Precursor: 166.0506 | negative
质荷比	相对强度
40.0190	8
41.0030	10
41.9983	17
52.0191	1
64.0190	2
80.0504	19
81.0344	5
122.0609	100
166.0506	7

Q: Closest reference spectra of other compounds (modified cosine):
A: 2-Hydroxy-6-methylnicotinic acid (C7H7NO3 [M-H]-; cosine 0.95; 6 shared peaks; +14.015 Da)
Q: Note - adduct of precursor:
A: [M-H]-
Q: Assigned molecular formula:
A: C8H9NO3
Q: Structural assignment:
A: Cc1cc(=O)[nH]c(C)c1C(=O)O
Q: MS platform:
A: Orbitrap ID-X, MSn scans merged into one pseudo-MS2
Q: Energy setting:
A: stepped or merged NCE 15/20/40/60
